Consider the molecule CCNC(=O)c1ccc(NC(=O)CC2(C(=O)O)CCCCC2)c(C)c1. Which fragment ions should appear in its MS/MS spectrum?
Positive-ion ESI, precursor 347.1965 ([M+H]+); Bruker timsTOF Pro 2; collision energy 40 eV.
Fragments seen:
- ++ 5 to 30%: 160.040 177.102 179.118 108.081 81.070 162.091 230.156 97.101 106.066 117.034 150.091 256.133
- +++ over 30%: 205.097 134.060 301.191
CCS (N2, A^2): 190.4
